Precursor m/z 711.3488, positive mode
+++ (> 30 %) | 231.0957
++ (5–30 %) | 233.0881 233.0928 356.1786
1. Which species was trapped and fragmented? [2M+H]+
2. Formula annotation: C20H25N3OS
3. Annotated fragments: 356.1786 C20H26N3OS+; 231.0957 C13H15N2S+
4. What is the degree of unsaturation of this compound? 10
5. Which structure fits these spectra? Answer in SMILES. Cc1sc(NC(=O)CCC2CCNC2)nc1-c1ccc2c(c1)CCC2
6. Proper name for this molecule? N-[4-(2,3-dihydro-1H-inden-5-yl)-5-methyl-1,3-thiazol-2-yl]-3-(pyrrolidin-3-yl)propanamide
7. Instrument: Bruker timsTOF Pro 2
8. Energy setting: 40 eV
9. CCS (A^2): 266.1
